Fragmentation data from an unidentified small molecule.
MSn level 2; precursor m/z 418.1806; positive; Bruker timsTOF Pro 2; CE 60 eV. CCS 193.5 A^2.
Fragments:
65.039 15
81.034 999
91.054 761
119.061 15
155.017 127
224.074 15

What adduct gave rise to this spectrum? [M+H]+. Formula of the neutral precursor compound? C21H27N3O4S. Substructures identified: amide; tertiary amine; sulfonamide; benzene ring; piperazine; pyrrolidine; furan. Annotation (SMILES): Cc1ccc(S(=O)(=O)N2CCCC2C(=O)N2CCN(Cc3ccco3)CC2)cc1.
